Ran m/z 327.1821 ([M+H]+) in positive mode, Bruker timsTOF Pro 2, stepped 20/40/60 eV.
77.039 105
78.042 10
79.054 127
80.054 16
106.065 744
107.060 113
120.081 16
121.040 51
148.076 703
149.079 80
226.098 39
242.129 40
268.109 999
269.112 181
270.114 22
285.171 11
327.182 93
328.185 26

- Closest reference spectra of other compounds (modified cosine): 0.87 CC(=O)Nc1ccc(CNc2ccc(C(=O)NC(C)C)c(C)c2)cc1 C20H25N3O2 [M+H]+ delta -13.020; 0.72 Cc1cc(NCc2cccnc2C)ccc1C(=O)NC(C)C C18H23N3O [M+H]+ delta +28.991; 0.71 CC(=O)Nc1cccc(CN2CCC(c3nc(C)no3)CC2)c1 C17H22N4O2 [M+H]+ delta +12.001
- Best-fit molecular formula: C18H22N4O2
- Assign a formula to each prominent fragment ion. 268.109 C15H14N3O2+, 148.076 C9H10NO+, 106.065 C7H8N+
- Annotated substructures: amide; benzene ring; pyridine
- Structure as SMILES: CCCNC(=O)c1ccc(NCc2cccc(NC(C)=O)c2)nc1
